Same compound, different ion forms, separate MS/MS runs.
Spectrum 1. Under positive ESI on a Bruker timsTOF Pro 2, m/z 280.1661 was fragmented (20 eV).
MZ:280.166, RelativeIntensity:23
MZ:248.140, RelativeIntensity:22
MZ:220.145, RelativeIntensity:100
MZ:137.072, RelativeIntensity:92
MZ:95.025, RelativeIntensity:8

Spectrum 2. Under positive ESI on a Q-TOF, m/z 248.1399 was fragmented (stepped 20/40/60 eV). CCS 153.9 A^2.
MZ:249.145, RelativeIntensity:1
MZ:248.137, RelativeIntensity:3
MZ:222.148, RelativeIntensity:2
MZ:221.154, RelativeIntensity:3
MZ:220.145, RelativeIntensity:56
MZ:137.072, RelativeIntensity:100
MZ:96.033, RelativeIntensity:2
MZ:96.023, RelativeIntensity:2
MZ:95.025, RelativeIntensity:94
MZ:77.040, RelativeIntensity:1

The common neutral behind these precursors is 279.1588 from 280.1661 as [M+H]+, 279.1588 from 248.1399 as [M+H-CH3OH]+.
{"formula": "C14H21N3O3", "fragments": "from the [M+H-CH3OH]+ precursor, 220.145 C12H18N3O+, 137.072 C7H9N2O+, 95.025 C4H3N2O+", "smiles": "COC(=O)C1CCCCN1C(=O)c1ccn(C(C)C)n1"}
